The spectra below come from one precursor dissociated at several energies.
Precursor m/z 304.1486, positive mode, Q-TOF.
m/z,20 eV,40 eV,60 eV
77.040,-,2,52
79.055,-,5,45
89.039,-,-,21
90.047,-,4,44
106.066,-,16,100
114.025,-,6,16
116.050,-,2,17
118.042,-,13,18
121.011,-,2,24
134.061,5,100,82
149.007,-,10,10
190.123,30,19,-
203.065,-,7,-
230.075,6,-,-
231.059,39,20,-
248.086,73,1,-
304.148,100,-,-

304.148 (C16H22N3OS+) dominates at low energy and 106.066 (C7H8N+) at high energy.
{"adduct": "[M+H]+", "fragments": "248.086 C12H14N3OS+, 231.059 C12H11N2OS+, 190.123 C12H16NO+, 149.007 C8H5OS+, 134.061 C8H8NO+, 121.011 C7H5S+, 116.050 C8H6N+, 114.025 C4H6N2S+", "formula": "C16H21N3OS", "smiles": "Cn1ccnc1SCc1cccc(C(=O)NC(C)(C)C)c1"}
